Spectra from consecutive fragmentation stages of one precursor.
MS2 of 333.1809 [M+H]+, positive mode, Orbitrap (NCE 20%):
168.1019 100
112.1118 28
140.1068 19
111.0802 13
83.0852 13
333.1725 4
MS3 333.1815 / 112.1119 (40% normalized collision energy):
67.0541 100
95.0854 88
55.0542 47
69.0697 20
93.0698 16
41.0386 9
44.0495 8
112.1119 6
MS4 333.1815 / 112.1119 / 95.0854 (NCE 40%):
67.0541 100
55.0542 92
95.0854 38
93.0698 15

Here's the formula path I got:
C18H25N2O4+, minus C11H11NO4 gives C7H14N+, minus H3N gives C7H11+
1. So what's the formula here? C18H24N2O4
2. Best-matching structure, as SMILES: COC(=O)c1ccc(NC(=O)CNC(=O)C2CCCCC2)c(C)c1
